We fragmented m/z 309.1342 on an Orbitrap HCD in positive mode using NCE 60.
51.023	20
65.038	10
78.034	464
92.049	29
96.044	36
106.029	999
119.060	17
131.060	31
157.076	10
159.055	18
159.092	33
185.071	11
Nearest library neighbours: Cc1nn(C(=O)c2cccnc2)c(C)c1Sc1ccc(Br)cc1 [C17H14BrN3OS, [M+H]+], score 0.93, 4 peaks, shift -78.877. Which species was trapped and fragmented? [M+H]+. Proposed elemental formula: C17H16N4O2. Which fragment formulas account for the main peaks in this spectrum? 106.029 C6H4NO+, 96.044 C5H6NO+, 78.034 C5H4N+. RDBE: 12. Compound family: Pyrazoles. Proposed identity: nifenazone. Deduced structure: Cc1c(NC(=O)c2cccnc2)c(=O)n(-c2ccccc2)n1C.
